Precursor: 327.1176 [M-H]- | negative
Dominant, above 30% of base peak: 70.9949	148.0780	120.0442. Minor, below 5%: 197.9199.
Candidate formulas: C18H20N2O2S (+1.0 ppm), C13H21ClN6S (+3.6 ppm), C15H18F6O (-4.0 ppm), C15H18F2N2O4 (+4.3 ppm), C15H22Cl2N4 (+8.3 ppm); 58 CHNOPSFCl formulas within 10 ppm. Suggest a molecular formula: C18H20N2O2S. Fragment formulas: 148.0780 C9H10NO-; 120.0442 C7H6NO-. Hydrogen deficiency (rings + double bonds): 10. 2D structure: Cc1nc(CC2CC2)sc1C(=O)N1CCCc2cccc(O)c21. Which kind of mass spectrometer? Bruker timsTOF Pro 2. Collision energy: 60 eV. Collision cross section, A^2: 265.7.
